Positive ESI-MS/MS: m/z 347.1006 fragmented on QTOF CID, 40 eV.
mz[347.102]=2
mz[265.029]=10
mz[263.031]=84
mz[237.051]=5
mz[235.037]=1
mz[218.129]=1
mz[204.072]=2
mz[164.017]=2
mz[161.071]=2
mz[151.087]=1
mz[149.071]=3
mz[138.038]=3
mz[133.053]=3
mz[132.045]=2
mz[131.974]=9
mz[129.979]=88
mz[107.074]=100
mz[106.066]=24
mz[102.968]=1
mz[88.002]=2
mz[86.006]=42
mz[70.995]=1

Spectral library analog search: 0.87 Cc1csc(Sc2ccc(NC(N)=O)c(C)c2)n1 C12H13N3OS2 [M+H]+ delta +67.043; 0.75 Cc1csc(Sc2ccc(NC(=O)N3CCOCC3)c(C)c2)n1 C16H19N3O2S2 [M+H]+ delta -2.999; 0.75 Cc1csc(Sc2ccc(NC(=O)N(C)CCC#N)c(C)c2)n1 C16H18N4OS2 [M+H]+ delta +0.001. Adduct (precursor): [M+H]+. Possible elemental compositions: C10H16Cl2N10 (-0.9 ppm), C16H18N4OS2 (+3.2 ppm), C12H24ClFN2O2S2 (-5.4 ppm), C14H19ClF4O3 (-7.4 ppm); 101 CHNOPSFCl formulas within 10 ppm. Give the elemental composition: C16H18N4OS2. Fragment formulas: 263.031 C12H11N2OS2+; 129.979 C4H4NS2+; 107.074 C7H9N+. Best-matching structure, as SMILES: Cc1csc(Sc2ccc(NC(=O)NCC(C)C#N)c(C)c2)n1. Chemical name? 3-(2-cyano-2-methylethyl)-1-{2-methyl-4-[(4-methyl-1,3-thiazol-2-yl)sulfanyl]phenyl}urea.
